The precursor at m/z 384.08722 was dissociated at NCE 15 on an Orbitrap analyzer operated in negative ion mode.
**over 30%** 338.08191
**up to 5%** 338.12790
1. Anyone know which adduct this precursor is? [M+HCOO]-
2. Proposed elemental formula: C14H17N3O5S
3. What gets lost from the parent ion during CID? CH2O2 (formic acid from the adduct) to 338.08191
4. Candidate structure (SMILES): CN(C)S(=O)(=O)c1ccc(C(=O)NC2CCC(=O)NC2=O)cc1
